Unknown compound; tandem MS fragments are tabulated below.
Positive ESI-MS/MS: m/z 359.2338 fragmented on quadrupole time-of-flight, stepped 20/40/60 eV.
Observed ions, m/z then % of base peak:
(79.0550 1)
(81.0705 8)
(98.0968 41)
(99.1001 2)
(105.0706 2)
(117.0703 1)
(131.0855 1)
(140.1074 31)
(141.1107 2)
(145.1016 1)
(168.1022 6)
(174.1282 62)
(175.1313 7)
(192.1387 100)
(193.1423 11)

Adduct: [M+H]+
Formula: C21H30N2O3
Groups: amide, alcohol, benzene ring, piperidine
Smiles: CC(=O)NC(C(=O)N1CCC(c2ccccc2CO)CC1)C1CCCC1
Name: N-(1-cyclopentyl-2-{4-[2-(hydroxymethyl)phenyl]piperidin-1-yl}-2-oxoethyl)acetamide
